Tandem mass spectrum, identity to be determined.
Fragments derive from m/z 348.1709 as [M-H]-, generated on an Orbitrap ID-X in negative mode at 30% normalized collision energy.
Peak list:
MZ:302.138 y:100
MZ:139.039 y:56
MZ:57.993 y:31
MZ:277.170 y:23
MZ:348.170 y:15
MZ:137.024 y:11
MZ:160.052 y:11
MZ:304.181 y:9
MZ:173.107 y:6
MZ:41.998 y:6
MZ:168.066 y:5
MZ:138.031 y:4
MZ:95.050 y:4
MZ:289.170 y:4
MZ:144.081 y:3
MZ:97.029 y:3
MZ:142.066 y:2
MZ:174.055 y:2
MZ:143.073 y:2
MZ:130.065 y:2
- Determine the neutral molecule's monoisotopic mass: 349.1790
- Which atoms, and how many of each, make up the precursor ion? C21H22N3O2-
- MS2 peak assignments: 304.181 C20H22N3-, 289.170 C20H21N2-, 277.170 C19H21N2-, 173.107 C11H13N2-, 144.081 C10H10N-, 57.993 CNO2-, 41.998 CNO-
- Label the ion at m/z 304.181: C20H22N3-
- Formula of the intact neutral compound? C21H23N3O2
- Top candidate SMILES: Cc1[nH]c2ccccc2c1CCNCc1ccc(C=CC(=O)NO)cc1
- Which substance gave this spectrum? Panobinostat
